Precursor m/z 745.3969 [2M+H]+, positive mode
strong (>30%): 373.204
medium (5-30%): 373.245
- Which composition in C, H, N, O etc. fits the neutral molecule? C23H24N4O
- Which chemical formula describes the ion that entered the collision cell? C46H49N8O2+
- Instrument: Bruker timsTOF Pro 2
- Collision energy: 20 eV
- Collision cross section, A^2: 262.7
